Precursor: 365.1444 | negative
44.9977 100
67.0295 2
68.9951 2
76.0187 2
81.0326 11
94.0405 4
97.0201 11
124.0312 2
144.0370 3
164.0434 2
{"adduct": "[M+HCOO]-", "formula": "C13H19F3N4O2", "fragments": "94.0405 C4H4N3-, 81.0326 C3H3N3-", "groups": "urea; pyrazole; trifluoromethyl", "smiles": "CC1(C)CC(NC(=O)Nc2cnn(CC(F)(F)F)c2)CCO1", "instrument": "Orbitrap ID-X", "collision_energy": "60% (normalized)"}
